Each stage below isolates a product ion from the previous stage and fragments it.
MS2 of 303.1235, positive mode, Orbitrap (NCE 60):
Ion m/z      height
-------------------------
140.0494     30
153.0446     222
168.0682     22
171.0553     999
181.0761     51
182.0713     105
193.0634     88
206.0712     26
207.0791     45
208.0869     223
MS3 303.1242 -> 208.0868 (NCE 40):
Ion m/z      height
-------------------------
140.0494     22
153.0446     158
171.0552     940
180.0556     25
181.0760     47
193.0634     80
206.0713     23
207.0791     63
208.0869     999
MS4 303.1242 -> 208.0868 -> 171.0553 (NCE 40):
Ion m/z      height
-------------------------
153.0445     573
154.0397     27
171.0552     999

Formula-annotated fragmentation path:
C18H15N4O+ -(C5H5NO)-> C13H10N3+
adduct: [M+H]+
formula: C18H14N4O
smiles: N#Cc1cc(N2CC(Oc3ccncc3)C2)nc2ccccc12
name: 2-[3-(pyridin-4-yloxy)azetidin-1-yl]quinoline-4-carbonitrile
